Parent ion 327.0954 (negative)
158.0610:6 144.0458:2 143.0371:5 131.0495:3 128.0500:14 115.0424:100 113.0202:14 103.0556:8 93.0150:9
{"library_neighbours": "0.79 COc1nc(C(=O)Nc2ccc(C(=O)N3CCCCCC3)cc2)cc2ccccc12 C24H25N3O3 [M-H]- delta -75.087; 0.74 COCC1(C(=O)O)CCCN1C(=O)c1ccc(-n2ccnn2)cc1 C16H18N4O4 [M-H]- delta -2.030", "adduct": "[M-H]-", "candidate_formulas": "C9H16F3N6O2P (+0.7 ppm), C18H14F2N2O2 (+1.0 ppm), C9H17FN4O8 (-1.1 ppm), C15H18ClF5 (+2.9 ppm), C14H21N2O3PS (+5.0 ppm); 74 CHNOPSFCl formulas within 10 ppm", "formula": "C18H14F2N2O2", "fragments": "158.0610 C10H8NO-; 128.0500 C9H6N-; 115.0424 C8H5N-; 113.0202 C6H3F2-; 93.0150 C6H2F-", "smiles": "Cn1c(C(=O)NCc2ccc(F)c(F)c2)cc2ccccc2c1=O", "instrument": "Bruker timsTOF Pro 2", "collision_energy": "60 eV", "ccs": "176.9"}
